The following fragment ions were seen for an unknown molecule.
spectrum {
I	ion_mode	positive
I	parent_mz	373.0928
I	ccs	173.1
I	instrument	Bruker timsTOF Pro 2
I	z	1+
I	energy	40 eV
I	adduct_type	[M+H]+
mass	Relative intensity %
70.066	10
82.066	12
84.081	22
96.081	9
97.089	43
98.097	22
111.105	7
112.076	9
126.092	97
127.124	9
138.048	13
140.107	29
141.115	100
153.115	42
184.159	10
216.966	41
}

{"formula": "C16H22BrFN2O2", "smiles": "CNCC1CCCN(C(=O)C(C)Oc2ccc(F)cc2Br)C1"}
